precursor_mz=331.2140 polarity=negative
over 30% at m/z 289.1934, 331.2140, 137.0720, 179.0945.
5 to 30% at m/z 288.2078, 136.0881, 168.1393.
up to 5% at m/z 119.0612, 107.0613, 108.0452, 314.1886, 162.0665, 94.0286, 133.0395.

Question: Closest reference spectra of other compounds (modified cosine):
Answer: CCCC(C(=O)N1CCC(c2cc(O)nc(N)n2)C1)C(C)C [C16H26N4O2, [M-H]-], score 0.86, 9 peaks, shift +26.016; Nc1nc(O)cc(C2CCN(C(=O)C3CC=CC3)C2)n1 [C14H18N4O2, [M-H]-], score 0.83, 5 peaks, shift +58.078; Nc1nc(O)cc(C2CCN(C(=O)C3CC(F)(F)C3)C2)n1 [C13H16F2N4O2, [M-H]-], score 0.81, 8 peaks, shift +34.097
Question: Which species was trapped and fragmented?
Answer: [M-H]-
Question: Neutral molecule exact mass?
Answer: 332.2212
Question: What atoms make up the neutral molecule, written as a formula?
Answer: C18H28N4O2
Question: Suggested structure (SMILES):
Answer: CC1CC(C(=O)N2CCC(c3cc(O)nc(N)n3)C2)CC(C)(C)C1
Question: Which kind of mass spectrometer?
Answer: Bruker timsTOF Pro 2
Question: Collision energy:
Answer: 40 eV
Question: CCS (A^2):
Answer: 194.0
